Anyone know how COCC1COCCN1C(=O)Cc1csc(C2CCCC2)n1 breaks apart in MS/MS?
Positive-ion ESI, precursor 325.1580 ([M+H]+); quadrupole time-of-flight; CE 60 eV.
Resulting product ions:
96.0805,1.00 "C6H10N+"
166.0695,0.66 "C9H12NS+"
100.0760,0.48 "C5H10NO+"
125.0297,0.08 "C6H7NS+"
132.1045,0.07 "C6H14NO2+"
70.9970,0.07
98.0067,0.07 "C4H4NS+"
117.0570,0.07 "C8H7N+"
Collision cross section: 178.1
